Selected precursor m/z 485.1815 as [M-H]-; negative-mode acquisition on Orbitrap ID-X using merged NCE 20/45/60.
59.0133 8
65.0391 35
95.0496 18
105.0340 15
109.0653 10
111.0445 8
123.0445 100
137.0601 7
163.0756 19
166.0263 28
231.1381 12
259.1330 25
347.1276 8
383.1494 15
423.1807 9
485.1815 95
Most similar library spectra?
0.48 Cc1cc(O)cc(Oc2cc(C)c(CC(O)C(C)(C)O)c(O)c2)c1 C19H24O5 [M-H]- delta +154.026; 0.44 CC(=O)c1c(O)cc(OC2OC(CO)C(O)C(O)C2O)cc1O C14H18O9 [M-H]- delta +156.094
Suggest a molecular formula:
C26H30O9
Name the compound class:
Lipids and lipid-like molecules / Steroids and steroid derivatives
Suggested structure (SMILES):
CC1(C)OC2CC(=O)OCC23C1C(=O)C(O)C1(C)C3CCC2(C)C(c3ccoc3)OC(=O)C3OC321
Q: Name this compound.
Rutaevin
Most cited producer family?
Rutaceae
